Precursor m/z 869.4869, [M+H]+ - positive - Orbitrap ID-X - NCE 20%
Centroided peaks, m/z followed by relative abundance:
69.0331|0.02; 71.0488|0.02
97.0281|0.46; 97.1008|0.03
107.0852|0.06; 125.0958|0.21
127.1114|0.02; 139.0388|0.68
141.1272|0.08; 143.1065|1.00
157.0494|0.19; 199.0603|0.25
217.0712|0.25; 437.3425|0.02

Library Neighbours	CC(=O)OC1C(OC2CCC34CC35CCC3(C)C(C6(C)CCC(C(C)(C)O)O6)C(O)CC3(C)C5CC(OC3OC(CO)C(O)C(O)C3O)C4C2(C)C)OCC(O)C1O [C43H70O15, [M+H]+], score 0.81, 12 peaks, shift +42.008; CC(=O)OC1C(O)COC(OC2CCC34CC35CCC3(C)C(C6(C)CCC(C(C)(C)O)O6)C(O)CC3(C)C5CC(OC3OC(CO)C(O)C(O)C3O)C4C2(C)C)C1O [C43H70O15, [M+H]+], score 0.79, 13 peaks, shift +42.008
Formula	C45H72O16
Class	Lipids and lipid-like molecules > Steroids and steroid derivatives > Steroidal glycosides
Smiles	CC(=O)OC1COC(OC2CCC34CC35CCC3(C)C(C6(C)CCC(C(C)(C)O)O6)C(O)CC3(C)C5CC(OC3OC(CO)C(O)C(O)C3O)C4C2(C)C)C(OC(C)=O)C1O
Name	Isoastragaloside I
Reported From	Astragalus mongholicus, Astragalus membranaceus, Astragalus spinosus
